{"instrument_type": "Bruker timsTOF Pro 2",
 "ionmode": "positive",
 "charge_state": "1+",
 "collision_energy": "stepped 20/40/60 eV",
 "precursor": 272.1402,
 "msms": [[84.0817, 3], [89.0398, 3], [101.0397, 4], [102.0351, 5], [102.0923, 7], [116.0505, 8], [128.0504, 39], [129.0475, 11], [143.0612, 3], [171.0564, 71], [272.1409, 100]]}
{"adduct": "[M+H]+", "candidate_formulas": "C9H23Cl2N5 (-0.5 ppm), C7H19ClFN7O (+2.1 ppm), C15H17N3O2 (+3.1 ppm), C7H22ClN7S (-6.2 ppm); 18 CHNOPSFCl formulas within 10 ppm", "formula": "C15H17N3O2", "fragments": "171.0564 C10H7N2O+; 128.0504 C9H6N+; 102.0923 C5H12NO+", "name": "(2S,3S)-1-(4-aminoquinoline-3-carbonyl)-2-methylpyrrolidin-3-ol", "smiles": "CC1C(O)CCN1C(=O)c1cnc2ccccc2c1N"}
